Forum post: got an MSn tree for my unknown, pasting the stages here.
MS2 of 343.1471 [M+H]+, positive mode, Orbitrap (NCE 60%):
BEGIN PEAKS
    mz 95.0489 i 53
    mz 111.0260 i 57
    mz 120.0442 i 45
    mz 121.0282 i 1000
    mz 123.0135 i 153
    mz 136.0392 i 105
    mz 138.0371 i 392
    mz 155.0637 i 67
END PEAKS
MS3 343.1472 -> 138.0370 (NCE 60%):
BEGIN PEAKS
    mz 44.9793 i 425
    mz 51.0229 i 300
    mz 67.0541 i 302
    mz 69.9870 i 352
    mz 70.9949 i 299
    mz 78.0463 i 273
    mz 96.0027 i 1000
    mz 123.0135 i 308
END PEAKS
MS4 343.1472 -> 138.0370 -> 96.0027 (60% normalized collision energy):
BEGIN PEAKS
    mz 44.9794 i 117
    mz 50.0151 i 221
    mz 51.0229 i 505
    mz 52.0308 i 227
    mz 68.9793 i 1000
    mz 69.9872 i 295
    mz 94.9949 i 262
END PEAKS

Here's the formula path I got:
C19H23N2O2S+ -(C12H15NO2)-> C7H8NS+ -(C2H4N)-> C5H4S+
{"formula": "C19H22N2O2S", "smiles": "CCc1ccc(C=NNC(=O)c2ccc(OC3CCCC3)cc2)s1"}
